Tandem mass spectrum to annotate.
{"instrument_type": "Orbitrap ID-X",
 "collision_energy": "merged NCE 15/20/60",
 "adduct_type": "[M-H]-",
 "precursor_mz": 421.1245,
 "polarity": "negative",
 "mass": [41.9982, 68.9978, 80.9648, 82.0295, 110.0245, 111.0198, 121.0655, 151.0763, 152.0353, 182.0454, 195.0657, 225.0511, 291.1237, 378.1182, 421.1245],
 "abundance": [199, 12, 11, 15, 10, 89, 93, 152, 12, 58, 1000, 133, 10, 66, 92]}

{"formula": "C19H22N2O9", "class": "Pyrimidine nucleosides", "name": "kipukasin D", "smiles": "COc1cc(C)c(C(=O)OC2C(CO)OC(n3ccc(=O)[nH]c3=O)C2O)c(OC)c1"}
